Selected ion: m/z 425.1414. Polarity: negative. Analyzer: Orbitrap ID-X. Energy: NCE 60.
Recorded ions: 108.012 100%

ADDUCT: [M+Cl]-
FORMULA: C19H26N4O3S
GROUPS: amide; sulfonamide; benzene ring; piperidine; pyrazole
SMILES: CCNS(=O)(=O)c1ccc(C)c(C(=O)N2CCCCC2c2ccnn2C)c1
